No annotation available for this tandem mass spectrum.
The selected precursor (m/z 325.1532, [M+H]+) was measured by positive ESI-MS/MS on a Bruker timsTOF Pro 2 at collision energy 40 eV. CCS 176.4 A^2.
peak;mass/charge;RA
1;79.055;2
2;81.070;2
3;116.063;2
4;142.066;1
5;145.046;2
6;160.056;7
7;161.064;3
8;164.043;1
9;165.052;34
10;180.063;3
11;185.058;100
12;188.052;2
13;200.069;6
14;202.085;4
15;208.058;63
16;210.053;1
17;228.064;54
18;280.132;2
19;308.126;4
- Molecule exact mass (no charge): 324.1449
- What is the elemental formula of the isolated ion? C17H20F3N2O+
- Assign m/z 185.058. C10H8F3+
- Which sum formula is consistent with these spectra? C17H19F3N2O
- How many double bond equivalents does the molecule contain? 8
- Annotated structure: FC(F)(F)c1cccc2c1CCN(C(=O)C1CC(N)C3CC13)C2
